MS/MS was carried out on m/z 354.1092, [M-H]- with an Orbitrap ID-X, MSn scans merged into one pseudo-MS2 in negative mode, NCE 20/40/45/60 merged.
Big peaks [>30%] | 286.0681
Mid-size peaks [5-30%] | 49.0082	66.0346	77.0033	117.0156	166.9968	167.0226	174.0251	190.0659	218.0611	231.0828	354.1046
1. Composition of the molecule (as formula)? C19H18FN3OS
2. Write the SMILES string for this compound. C1CN(CC)Cc2cc3c(N)c(C(=O)c4ccc(F)cc4)sc3nc21
3. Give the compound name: (3-amino-6-ethyl-5,6,7,8-tetrahydrothieno[2,3-b][1,6]naphthyridin-2-yl)(4-fluorophenyl)methanone
